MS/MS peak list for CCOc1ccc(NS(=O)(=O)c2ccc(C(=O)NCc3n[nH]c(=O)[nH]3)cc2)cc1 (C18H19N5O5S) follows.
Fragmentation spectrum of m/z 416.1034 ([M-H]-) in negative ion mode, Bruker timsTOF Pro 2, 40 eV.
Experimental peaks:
96.021; 9 = C3H2N3O- | 139.026; 6 = C4H3N4O2- | 141.002; 8 = C6H5O2S- | 184.008; 26 = C7H6NO3S- | 216.065; 100 | 233.069; 29 | 247.031; 25 | 276.070; 4 = C14H14NO3S- | 281.035; 24 = C10H9N4O4S- | 290.038; 32
319.076; 9 = C15H15N2O4S- | 387.064; 6 = C16H13N5O5S-
